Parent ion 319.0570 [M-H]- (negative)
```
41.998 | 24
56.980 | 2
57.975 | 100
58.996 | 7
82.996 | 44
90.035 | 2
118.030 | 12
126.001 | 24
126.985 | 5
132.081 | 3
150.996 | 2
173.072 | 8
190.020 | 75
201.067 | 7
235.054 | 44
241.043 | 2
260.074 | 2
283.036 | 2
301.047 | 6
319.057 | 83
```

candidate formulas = C7H15ClF2N6O2S (+2.8 ppm), C15H16N2O2S2 (-3.3 ppm), C9H12F4N2O6 (+3.5 ppm), C15H13FN2O3S (+3.7 ppm), C13H15F3N2S2 (+4.4 ppm); 42 CHNOPSFCl formulas within 5 ppm
formula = C15H16N2O2S2
fragments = 301.047 C15H13N2OS2-; 235.054 C11H11N2O2S-; 190.020 C9H6N2OS-; 132.081 C9H10N-; 126.001 C5H4NOS-; 82.996 C4H3S-; 57.975 CNS-; 41.998 CNO-
neutral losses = H2O (water) to 301.047
smiles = O=C(NC(=S)N(CCO)Cc1ccccc1)c1cccs1
instrument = Orbitrap ID-X, MSn scans merged into one pseudo-MS2
collision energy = NCE 20/30/40/60 merged
